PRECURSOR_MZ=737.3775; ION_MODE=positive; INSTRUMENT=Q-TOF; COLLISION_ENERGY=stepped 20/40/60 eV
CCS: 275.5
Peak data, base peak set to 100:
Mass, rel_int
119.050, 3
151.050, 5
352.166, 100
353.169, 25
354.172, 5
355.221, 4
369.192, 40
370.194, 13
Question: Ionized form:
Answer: [2M+H]+
Question: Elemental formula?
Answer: C20H24N4O3
Question: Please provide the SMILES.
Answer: Cc1ccc(C(=O)NC2CCN(C(=O)c3cc(C(N)=O)cn3C)CC2)cc1
Question: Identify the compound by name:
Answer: 1-methyl-5-[4-(4-methylbenzamido)piperidine-1-carbonyl]-1H-pyrrole-3-carboxamide
